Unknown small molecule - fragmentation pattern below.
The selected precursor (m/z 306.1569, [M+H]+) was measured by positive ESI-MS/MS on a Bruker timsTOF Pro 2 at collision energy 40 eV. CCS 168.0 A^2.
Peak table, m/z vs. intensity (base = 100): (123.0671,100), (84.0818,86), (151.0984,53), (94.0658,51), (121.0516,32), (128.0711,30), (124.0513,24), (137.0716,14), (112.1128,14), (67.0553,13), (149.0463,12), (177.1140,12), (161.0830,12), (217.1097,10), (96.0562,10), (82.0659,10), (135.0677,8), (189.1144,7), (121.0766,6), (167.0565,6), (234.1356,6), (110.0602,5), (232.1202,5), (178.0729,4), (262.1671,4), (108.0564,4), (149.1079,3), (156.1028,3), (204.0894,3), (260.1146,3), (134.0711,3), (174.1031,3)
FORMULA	C14H19N5O3
SMILES	c1(-c2nc(C)c[nH]2)noc(C2CCCN(C(=O)OCC)C2)n1
